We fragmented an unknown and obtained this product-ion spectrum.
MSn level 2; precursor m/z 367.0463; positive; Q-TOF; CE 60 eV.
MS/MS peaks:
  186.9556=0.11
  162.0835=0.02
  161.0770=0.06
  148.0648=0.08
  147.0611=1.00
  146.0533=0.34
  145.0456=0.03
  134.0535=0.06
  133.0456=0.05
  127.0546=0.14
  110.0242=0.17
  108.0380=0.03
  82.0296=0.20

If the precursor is [M+H]+, then M = 367.0463 - 1.0073 = 366.0390 Da.
Elemental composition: C16H16BrFN2O2, +3.0 ppm, RDBE 9.
Breaking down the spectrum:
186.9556 C7H5BrF+, loss of C9H12N2O2
161.0770 C11H10F+, loss of C5H7BrN2O2
110.0242 C5H4NO2+, loss of C11H13BrFN
Compound: N-[1-(3-bromo-5-fluorophenyl)-2-cyclopropylethyl]-3-methyl-1,2-oxazole-5-carboxamide. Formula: C16H16BrFN2O2. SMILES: Cc1cc(C(=O)NC(CC2CC2)c2cc(F)cc(Br)c2)on1.
